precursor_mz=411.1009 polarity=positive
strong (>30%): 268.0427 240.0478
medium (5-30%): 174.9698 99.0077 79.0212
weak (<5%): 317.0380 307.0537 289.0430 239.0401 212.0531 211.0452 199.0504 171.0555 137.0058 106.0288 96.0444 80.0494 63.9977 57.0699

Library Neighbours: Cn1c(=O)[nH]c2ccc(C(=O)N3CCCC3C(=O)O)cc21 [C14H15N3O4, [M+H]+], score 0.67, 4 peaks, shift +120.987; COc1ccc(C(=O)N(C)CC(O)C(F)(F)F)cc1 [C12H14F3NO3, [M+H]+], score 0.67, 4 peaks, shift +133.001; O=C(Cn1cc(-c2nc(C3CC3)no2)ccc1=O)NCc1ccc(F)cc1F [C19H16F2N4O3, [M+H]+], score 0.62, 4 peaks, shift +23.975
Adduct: [M+H]+
Candidate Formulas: C21H18N2O5S (0.0 ppm), C12H20FN6O5PS (-0.3 ppm), C13H22N4O7S2 (+1.5 ppm), C15H24Cl2N4O3S (-2.4 ppm), C24H17F3OS (-3.9 ppm); 123 CHNOPSFCl formulas within 5 ppm
Formula: C21H18N2O5S
Precursor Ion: C21H19N2O5S+
Fragments: 307.0537 C17H11N2O2S+, 268.0427 C15H10NO2S+, 240.0478 C14H10NOS+, 171.0555 C10H7N2O+, 99.0077 C4H3O3+
Smiles: COCCOC(=O)C1=C(N)Oc2c(c(=O)sc3ccccc23)C1c1cccnc1
Instrument: Orbitrap ID-X
Collision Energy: 60% (normalized)
